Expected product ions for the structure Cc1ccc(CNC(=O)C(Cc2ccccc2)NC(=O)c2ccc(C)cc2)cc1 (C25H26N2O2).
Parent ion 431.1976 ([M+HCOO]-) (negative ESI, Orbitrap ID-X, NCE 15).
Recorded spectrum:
[44.998,16],[61.988,8],[134.060,3]
[250.122,18],[385.189,100]
